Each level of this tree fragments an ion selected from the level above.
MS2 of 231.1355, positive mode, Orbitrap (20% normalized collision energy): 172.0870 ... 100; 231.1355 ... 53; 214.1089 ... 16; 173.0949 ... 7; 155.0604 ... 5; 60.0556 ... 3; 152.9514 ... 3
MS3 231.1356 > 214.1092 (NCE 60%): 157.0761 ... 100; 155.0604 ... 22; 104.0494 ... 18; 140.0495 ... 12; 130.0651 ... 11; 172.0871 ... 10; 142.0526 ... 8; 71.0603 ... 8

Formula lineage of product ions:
C11H15N6+ -(H3N)-> C11H12N5+
{"adduct": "[M+H]+", "formula": "C11H14N6", "class": "Benzenoids > Indanes", "name": "Sardomozide", "smiles": "c1cc(C(=N)N)c2c(c1)C(=NN=C(N)N)CC2"}
